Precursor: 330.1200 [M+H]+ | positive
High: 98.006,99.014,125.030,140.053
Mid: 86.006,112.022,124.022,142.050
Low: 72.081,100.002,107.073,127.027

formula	C13H17F2N5OS
fragments	124.022 C6H6NS+; 112.022 C5H6NS+; 86.006 C3H4NS+; 72.081 C4H10N+
smiles	CCC(C)(NC(=O)Nc1cnn(CC(F)F)c1)c1nccs1
instrument	Bruker timsTOF Pro 2
collision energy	60 eV
ccs	169.7
